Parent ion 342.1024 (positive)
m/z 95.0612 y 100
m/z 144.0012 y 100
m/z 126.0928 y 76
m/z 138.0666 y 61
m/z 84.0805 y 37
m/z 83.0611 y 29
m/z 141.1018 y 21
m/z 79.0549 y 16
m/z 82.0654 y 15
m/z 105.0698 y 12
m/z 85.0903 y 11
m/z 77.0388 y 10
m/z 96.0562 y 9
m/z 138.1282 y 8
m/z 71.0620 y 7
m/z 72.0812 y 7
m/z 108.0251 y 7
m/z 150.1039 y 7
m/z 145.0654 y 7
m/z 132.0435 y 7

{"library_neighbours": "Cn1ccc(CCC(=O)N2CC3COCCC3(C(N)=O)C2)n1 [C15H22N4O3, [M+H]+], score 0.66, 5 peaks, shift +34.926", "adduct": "[M+H]+", "formula": "C15H17ClFN3O3", "fragments": "144.0012 C6H4ClFN+, 138.0666 C6H8N3O+, 126.0928 C7H12NO+, 84.0805 C5H10N+, 83.0611 C4H7N2+", "rdbe": "8", "smiles": "CN1CCN(C(=O)C(=O)Nc2ccc(Cl)c(F)c2)C(C)(C)C1=O", "instrument": "Bruker timsTOF Pro 2", "collision_energy": "60 eV", "ccs": "184.1"}
